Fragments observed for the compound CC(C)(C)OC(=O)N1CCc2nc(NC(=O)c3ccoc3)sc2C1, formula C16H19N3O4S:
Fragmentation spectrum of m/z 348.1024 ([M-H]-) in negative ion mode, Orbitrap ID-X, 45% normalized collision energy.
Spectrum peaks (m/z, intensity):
219.0223:100 = C10H7N2O2S-, 248.0490:67 = C11H10N3O2S-, 177.9959:17 = C8H4NO2S-,
191.0276:17 = C9H7N2OS-, 150.0011:11 = C7H4NOS-, 125.0172:9 = C5H5N2S-,
135.0193:9, 67.0183:9 = C4H3O-, 136.0093:7 = C6H4N2S-,
83.0132:7 = C4H3O2-, 185.0347:6, 150.9965:5 = C6H3N2OS-,
199.0504:4, 190.0196:3, 41.9980:3 = CNO-,
163.0328:3 = C8H7N2S-, 157.0399:3, 154.0437:2 = C6H8N3S-,
192.0115:2 = C9H6NO2S-
